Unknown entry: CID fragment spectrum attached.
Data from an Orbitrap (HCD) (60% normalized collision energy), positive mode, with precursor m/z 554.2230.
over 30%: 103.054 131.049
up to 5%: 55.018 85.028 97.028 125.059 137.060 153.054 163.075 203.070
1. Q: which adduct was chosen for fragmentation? [M+NH4]+
2. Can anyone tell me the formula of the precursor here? C26H36NO12+
3. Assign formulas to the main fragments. 137.060 C8H9O2+; 131.049 C9H7O+; 103.054 C8H7+; 85.028 C4H5O2+; 55.018 C3H3O+
4. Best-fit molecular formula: C26H32O12
5. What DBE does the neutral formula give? 11
6. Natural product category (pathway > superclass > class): Shikimates and Phenylpropanoids > Lignans
7. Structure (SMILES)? COc1cc(C2OCC3C(c4ccc(OC5OC(CO)C(O)C(O)C5O)c(OC)c4)OCC23O)ccc1O
8. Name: 8-Hydroxypinoresinol 4'-glucoside
